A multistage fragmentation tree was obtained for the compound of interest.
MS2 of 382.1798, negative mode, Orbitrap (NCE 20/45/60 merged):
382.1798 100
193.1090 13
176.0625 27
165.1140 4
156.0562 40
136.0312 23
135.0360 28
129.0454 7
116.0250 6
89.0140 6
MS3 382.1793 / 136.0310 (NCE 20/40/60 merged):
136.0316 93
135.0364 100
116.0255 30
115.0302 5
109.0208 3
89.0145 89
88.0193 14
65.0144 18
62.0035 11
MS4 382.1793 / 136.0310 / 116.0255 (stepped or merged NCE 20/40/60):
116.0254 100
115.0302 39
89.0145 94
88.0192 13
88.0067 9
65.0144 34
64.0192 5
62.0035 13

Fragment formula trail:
C19H21FN7O-, minus C13H18N4O gives C6H3FN3-, minus FH gives C6H2N3-
Q: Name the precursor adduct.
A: [M-H]-
Q: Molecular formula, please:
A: C19H22FN7O
Q: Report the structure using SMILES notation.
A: Cc1nc(C(=O)N(C)C)nc(N2CCC(Nc3ncc(C#N)cc3F)C2)c1C
